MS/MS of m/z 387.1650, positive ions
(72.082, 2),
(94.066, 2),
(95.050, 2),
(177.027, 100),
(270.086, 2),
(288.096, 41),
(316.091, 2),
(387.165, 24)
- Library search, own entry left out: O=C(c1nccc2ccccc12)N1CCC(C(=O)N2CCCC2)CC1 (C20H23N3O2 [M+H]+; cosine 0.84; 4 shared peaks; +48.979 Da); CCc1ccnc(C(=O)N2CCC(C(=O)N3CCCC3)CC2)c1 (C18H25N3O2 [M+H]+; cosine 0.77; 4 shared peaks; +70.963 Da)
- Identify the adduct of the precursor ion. [M+H]+
- MONOISOTOPIC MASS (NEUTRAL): 386.1566
- Neutral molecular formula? C17H21F3N4O3
- Give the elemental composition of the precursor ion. C17H22F3N4O3+
- Which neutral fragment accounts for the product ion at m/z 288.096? C5H9NO
- Which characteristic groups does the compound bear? amide; pyrrolidine; pyrazole; trifluoromethyl
- Structural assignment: Cn1nc(C(F)(F)F)cc1C(=O)N1C(C(=O)N2CCCC2)CC2OCCC21
- MS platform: Bruker timsTOF Pro 2
- Energy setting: 20/40/60 eV combined
- Collision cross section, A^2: 186.1
